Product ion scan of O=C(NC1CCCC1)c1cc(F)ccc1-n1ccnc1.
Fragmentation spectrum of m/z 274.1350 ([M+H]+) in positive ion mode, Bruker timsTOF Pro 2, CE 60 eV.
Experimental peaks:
abundant [> 30 %]: 107.030 [C7H4F+],134.041 [C8H5FN+],162.036 [C9H5FNO+] | less abundant [5–30 %]: 94.022 [C6H3F+],122.017,189.047 [C10H6FN2O+] | low abundance [≤ 5 %]: 83.030,108.025 [C6H3FN+],109.046 [C7H6F+],120.025 [C7H3FN+],161.051 [C9H6FN2+]
